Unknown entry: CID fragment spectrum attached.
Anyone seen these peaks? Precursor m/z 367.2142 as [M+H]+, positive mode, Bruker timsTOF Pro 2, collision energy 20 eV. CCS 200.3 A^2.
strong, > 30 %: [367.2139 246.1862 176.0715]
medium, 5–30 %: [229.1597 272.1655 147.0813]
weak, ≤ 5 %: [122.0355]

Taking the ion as [M+H]+, the neutral mass is 367.2142 - 1.0073 = 366.2069 Da.
Formula: C21H26N4O2, +3.7 ppm, RDBE 11 (one of 39 candidates at 10 ppm).
Subformula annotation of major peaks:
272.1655 C17H22NO2+, loss of C4H5N3
246.1862 C16H24NO+, loss of C5H3N3O
229.1597 C16H21O+, loss of C5H6N4O
176.0715 C10H10NO2+, loss of C11H17N3
147.0813 C10H11O+, loss of C11H16N4O
122.0355 C5H4N3O+, loss of C16H23NO
Annotated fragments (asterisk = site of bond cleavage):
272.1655 *C(=O)N1Cc2cc(OC)ccc2CC1C1CCCCC1
246.1862 *N1Cc2cc(OC)ccc2CC1C1CCCCC1
229.1597 *Cc1cc(OC)ccc1CC(*)C1CCCCC1
122.0355 *C(=O)Nc1ccncn1
Record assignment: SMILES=c1nccc(NC(=O)N2Cc3cc(OC)ccc3CC2C2CCCCC2)n1; formula=C21H26N4O2
